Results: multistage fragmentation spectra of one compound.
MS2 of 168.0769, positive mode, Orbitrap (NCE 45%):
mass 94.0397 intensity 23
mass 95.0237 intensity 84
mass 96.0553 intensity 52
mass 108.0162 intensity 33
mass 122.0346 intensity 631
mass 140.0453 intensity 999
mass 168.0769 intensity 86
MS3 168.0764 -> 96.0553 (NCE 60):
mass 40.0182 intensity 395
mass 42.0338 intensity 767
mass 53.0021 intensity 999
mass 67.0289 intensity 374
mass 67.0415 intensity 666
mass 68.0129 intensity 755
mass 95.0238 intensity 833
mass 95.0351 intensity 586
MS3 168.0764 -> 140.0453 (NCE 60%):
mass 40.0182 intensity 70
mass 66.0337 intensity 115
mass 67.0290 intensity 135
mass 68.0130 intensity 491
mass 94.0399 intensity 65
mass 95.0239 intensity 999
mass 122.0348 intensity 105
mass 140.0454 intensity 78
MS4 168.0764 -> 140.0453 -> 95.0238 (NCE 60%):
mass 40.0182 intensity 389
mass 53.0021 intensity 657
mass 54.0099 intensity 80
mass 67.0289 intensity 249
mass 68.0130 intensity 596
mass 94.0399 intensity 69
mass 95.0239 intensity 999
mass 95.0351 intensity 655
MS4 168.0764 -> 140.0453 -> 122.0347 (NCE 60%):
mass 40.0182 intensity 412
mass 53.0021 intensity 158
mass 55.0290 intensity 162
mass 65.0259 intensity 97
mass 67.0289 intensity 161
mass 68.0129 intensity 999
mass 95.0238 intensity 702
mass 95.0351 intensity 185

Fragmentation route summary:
C7H10N3O2+ -(C3H4O2)-> C4H6N3+
C7H10N3O2+ -(C2H4)-> C5H6N3O2+ -(CH3NO)-> C4H3N2O+
C7H10N3O2+ -(C2H4)-> C5H6N3O2+ -(H2O)-> C5H4N3O+
ADDUCT: [M+H]+
FORMULA: C7H9N3O2
SMILES: c12c(C(=O)O)cnn1CCCN2
